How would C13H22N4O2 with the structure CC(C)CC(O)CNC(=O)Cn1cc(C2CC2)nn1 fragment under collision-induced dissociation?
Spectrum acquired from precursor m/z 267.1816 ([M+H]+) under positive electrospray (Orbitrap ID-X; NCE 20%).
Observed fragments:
strong (>30%): 67.0539 [C5H7+] 83.0852 [C6H11+] 94.0647 [C6H8N+] 100.1116 [C6H14N+] 139.0860 208.1438 267.1812 [C13H23N4O2+]
medium (5-30%): 55.0540 [C4H7+] 96.0804 [C6H10N+] 140.0701 [C7H10NO2+] 155.1173 164.1425 221.1644
